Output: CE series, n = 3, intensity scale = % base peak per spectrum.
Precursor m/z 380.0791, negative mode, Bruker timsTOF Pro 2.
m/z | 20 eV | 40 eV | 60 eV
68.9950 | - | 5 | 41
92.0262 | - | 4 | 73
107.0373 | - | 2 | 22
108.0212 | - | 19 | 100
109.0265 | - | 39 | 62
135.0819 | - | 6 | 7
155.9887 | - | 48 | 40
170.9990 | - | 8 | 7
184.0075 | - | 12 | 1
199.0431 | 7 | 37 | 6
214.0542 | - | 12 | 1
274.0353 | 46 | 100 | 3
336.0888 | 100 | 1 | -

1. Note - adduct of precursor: [M-H]-
2. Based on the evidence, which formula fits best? C15H18F3NO5S
3. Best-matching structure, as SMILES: C(=O)(O)C1(C(F)(F)F)CCN(S(=O)(=O)c2ccc(OC(C)C)cc2)C1
4. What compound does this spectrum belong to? 1-[4-(propan-2-yloxy)benzenesulfonyl]-3-(trifluoromethyl)pyrrolidine-3-carboxylic acid
